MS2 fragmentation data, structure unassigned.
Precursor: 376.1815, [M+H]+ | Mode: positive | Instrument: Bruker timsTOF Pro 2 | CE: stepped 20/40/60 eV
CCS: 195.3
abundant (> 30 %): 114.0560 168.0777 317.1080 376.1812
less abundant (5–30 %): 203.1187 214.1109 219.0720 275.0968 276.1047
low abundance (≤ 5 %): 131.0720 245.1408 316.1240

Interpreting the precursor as [M+H]+ gives M = 376.1815 - 1.0073, i.e. 375.1742 Da.
Formula: C18H25N5O2S, +3.5 ppm, RDBE 9 (one of 71 candidates at 10 ppm).
Interpretation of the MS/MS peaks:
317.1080 C15H17N4O2S+, loss of C3H9N
275.0968 C13H15N4OS+, loss of C5H11NO
245.1408 C13H17N4O+, loss of C5H9NOS
219.0720 C10H11N4S+, loss of C8H15NO2
214.1109 C8H16N5S+, loss of C10H10O2
Give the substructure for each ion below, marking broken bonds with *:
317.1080 *C(=O)CSc1nnc(N2CCOCC2)n1-c1ccccc1C
275.0968 *Sc1nnc(N2CCOCC2)n1-c1ccccc1C
245.1408 *c1nnc(N2CCOCC2)n1-c1ccccc1C
Output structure Cc1ccccc1-n1c(SCC(=O)NC(C)C)nnc1N1CCOCC1, formula C18H25N5O2S.
